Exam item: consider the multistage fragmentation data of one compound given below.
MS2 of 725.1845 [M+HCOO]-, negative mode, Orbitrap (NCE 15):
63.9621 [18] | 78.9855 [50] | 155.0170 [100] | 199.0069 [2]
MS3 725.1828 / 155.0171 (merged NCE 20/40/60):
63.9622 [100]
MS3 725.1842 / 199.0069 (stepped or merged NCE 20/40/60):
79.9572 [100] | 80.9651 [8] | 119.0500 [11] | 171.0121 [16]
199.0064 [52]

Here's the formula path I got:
C35H37N2O11S2-, minus C28H30N2O9S gives C7H7O2S-
{"formula": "C34H36N2O9S2", "smiles": "COC(=O)CN(c1ccc(CN(c2ccc(OCc3ccc(C)cc3)c(C(=O)OC)c2)S(=O)(=O)Cc2ccccc2)cc1)S(C)(=O)=O", "name": "PTP1B-IN-2"}
